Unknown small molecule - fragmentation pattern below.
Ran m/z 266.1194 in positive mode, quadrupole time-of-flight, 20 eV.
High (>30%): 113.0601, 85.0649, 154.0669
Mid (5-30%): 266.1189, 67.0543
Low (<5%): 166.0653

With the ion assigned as [M+H]+, the free molecule has mass 266.1194 - 1.0073 = 265.1121.
Elemental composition C14H16FNO3 (+2.6 ppm, RDBE 7), picked from 16 formulas within 10 ppm.
Subformula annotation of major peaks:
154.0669 C8H9FNO+, loss of C6H8O2
113.0601 C6H9O2+, loss of C8H8FNO
85.0649 C5H9O+, loss of C9H8FNO2
67.0543 C5H7+, loss of C9H10FNO3
Matched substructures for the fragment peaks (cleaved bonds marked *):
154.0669 *N1CCOc2cccc(F)c21
113.0601 *C(=O)C1CCCOC1
85.0649 *C1CCCOC1
The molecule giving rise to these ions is O=C(C1CCCOC1)N1CCOc2cccc(F)c21 (C14H16FNO3).
